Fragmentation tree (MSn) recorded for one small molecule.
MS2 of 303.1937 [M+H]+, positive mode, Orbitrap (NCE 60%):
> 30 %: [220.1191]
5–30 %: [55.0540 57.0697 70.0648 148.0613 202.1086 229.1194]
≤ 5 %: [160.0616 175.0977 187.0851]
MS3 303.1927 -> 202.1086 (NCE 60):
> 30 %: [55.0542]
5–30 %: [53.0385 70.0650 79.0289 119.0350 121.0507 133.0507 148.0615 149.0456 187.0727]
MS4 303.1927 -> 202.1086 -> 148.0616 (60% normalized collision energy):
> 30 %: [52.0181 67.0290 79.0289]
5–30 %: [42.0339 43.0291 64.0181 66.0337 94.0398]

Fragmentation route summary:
C15H23N6O+ -(C5H11NO)-> C10H12N5+ -(C4H6)-> C6H6N5+
1. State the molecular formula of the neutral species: C15H22N6O
2. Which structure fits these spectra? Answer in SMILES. C1CCN(c2nc(C(=O)NCC(C)C)nc3c2cnn3C)C1
